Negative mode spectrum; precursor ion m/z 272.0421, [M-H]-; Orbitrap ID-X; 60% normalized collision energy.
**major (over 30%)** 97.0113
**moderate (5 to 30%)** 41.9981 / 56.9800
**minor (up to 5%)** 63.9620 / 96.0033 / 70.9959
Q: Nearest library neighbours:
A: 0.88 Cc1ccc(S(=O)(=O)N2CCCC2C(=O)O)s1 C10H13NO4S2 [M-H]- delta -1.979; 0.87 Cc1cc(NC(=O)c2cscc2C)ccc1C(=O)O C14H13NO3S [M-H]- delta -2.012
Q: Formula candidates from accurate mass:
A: C11H15NO3S2 (+0.2 ppm), C10H15Cl2F2NO (-1.8 ppm), C6H7F4N5O3 (+3.2 ppm); 18 CHNOPSFCl formulas within 5 ppm
Q: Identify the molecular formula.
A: C11H15NO3S2
Q: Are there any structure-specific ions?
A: 41.9981 = cyanate
Q: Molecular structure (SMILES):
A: CCC1(S(=O)(=O)NC(=O)c2ccc(C)s2)CC1
